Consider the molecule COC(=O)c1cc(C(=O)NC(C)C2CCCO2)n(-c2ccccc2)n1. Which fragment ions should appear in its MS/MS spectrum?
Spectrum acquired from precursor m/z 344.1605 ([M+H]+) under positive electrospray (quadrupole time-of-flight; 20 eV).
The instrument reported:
mz=312.1347 | height=100 | ann=C17H18N3O3+; mz=344.1610 | height=47 | ann=C18H22N3O4+; mz=229.0615 | height=13 | ann=C12H9N2O3+; mz=246.0882 | height=8 | ann=C12H12N3O3+; mz=330.1461 | height=8 | ann=C17H20N3O4+; mz=99.0813 | height=6 | ann=C6H11O+; mz=214.0619 | height=5 | ann=C11H8N3O2+
